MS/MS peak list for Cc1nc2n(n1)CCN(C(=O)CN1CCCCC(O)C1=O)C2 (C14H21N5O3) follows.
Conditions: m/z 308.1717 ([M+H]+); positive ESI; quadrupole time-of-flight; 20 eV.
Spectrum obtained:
{"peak_list": [[114.0923, 10, "C6H12NO+"], [139.0986, 3, "C6H11N4+"], [142.0869, 40, "C7H12NO2+"], [170.0819, 100, "C8H12NO3+"], [308.1722, 27, "C14H22N5O3+"]]}
Collision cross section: 163.8
